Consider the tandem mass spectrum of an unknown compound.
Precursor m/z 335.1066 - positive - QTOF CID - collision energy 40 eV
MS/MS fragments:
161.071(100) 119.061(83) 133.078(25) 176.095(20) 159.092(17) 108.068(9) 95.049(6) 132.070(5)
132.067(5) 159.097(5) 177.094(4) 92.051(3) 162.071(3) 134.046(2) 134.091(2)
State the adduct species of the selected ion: [M+H]+. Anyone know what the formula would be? C16H18N2O4S. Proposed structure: Cc1cc(S(=O)(=O)N2c3ccccc3NC(=O)CC2C)c(C)o1.
